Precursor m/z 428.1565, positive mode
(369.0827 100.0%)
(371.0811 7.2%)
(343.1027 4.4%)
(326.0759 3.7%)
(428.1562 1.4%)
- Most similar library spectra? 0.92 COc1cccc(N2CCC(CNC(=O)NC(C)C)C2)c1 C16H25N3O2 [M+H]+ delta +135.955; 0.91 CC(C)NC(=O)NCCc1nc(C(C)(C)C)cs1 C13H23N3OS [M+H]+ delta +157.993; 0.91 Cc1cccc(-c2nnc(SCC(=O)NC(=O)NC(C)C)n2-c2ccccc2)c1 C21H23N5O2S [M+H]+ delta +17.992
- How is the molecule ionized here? [M+H]+
- What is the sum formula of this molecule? C21H22FN5O2S
- Precursor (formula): C21H23FN5O2S+
- Elucidated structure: c1(SCC(=O)NC(=O)NC(C)C)nnc(-c2ccccc2F)n1-c1ccc(C)cc1
- Instrument: Bruker timsTOF Pro 2
- CE: 20 eV
- CCS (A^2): 206.0
